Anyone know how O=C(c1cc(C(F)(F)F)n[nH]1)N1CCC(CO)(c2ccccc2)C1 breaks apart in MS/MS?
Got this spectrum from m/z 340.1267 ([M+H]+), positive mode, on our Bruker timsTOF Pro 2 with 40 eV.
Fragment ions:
77.0402   0.021, 87.0056   0.025, 91.0553   0.285, 93.0707   0.055, 95.0866   0.023, 105.0708   0.032,
115.0000   0.029, 122.0976   0.031, 123.0814   0.085, 127.0132   0.178, 128.0627   0.123, 140.1077   0.071,
143.0059   0.106, 143.0867   0.121, 158.0961   0.028, 159.1053   0.077, 160.1121   0.113, 163.0120   1.000,
172.0351   0.026, 181.0216   0.023
